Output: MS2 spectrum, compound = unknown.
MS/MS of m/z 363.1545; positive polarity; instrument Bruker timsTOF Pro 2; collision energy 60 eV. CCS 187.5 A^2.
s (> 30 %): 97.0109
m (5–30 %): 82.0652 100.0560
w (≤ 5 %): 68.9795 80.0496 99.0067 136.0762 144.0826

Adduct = [M+H]+
Neutral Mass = 362.1464
Precursor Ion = C19H24FN2O2S+
Fragments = 100.0560 C5H7FN+; 97.0109 C5H5S+; 82.0652 C5H8N+; 80.0496 C5H6N+
Formula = C19H23FN2O2S
Rdbe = 9
Groups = amide; methoxy; secondary amine; benzene ring; piperidine; thiophene
Smiles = COc1ccc(N(Cc2cccs2)C(=O)CC2CCNCC2F)cc1
